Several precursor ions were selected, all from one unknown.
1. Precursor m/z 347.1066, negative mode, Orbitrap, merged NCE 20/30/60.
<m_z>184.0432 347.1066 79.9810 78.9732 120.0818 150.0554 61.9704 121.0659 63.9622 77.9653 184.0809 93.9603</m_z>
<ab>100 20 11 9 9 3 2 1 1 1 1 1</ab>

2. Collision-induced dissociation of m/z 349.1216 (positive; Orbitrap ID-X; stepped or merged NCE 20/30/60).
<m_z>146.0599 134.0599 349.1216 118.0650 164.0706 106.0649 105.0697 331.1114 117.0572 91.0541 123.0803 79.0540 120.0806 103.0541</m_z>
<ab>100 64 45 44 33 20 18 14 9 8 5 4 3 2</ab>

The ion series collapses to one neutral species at 348.1139 from 347.1066 as [M-H]-; 348.1143 from 349.1216 as [M+H]+.
Question: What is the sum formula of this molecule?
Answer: C17H20N2O4S
Question: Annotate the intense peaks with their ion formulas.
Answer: from the [M+H]+ precursor, 164.0706 C9H10NO2+; 146.0599 C9H8NO+; 134.0599 C8H8NO+; 118.0650 C8H8N+; 106.0649 C7H8N+
Question: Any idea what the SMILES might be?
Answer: Cc1ccc(C)c(S(=O)(=O)NCC(Cc2ccccn2)C(=O)O)c1
